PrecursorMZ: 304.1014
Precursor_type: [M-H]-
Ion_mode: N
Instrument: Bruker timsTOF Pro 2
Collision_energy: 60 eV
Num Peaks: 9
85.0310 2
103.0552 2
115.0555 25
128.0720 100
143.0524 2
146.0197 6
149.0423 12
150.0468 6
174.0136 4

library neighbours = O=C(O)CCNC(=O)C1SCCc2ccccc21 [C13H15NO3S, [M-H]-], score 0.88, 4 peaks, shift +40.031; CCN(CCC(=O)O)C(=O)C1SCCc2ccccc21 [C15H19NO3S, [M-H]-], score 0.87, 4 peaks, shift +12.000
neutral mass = 305.1086
formula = C16H19NO3S
fragments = 149.0423 C9H9S-; 128.0720 C6H10NO2-; 115.0555 C9H7-
name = 1-(3,4-dihydro-1H-2-benzothiopyran-1-carbonyl)-3-methylpyrrolidine-3-carboxylic acid
smiles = CC1(C(=O)O)CCN(C(=O)C2SCCc3ccccc32)C1
